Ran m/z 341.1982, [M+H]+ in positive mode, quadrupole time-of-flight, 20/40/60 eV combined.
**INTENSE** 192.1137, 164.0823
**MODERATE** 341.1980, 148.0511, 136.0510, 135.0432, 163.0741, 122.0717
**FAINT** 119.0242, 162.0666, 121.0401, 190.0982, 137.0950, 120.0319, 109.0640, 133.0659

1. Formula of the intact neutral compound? C19H24N4O2
2. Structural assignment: CCN(CC)c1ccc(NC(=O)NC2c3ccccc3CC2O)cn1
